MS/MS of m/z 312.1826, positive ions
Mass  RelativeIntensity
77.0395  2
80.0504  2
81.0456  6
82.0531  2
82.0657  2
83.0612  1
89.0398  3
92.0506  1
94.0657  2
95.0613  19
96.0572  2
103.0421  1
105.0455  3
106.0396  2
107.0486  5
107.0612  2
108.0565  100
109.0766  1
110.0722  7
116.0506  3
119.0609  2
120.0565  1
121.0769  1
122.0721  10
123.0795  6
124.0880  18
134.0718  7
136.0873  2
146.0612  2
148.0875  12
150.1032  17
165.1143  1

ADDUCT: [M+H]+
FORMULA: C17H21N5O
FRAGMENTS: 124.0880 C6H10N3+; 108.0565 C5H6N3+; 95.0613 C5H7N2+
GROUPS: methoxy; secondary amine; nitrile; benzene ring; pyrrolidine; pyrazole
SMILES: COc1cc(CNC2CCN(c3cnn(C)c3)C2)ccc1C#N
INSTRUMENT: Bruker timsTOF Pro 2
COLLISION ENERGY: 60 eV
CCS: 171.5
